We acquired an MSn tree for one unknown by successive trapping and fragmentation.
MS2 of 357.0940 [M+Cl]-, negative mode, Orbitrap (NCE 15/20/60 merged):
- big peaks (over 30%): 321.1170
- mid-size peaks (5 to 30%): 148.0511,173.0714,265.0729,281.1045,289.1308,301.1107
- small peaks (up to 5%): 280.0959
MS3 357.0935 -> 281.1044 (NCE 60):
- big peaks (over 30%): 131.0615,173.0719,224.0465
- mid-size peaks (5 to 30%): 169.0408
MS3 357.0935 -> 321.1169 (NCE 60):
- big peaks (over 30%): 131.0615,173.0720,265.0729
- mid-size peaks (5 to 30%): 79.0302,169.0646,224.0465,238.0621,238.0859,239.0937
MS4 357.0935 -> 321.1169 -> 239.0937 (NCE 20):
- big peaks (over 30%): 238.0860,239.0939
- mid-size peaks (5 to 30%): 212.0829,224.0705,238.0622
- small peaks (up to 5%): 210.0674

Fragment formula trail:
C15H16ClF2N4O2- -(ClF2H3)-> C15H13N4O2-
C15H16ClF2N4O2- -(ClH)-> C15H15F2N4O2- -(C2H4F2O)-> C13H11N4O-
- Molecular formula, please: C15H16F2N4O2
- Proposed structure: CC(=O)Nc1cc(C(=O)Nc2cnn(C)c2C(F)F)ccc1C
